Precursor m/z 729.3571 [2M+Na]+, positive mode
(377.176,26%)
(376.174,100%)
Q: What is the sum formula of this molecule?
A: C19H23N5O2
Q: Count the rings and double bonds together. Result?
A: 11
Q: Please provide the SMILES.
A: C1(C(=O)N2CCCC(C(=O)Nc3ccccc3)C2)CCc2[nH]nnc2C1
Q: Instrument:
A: Bruker timsTOF Pro 2
Q: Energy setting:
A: stepped 20/40/60 eV
Q: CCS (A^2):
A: 256.0
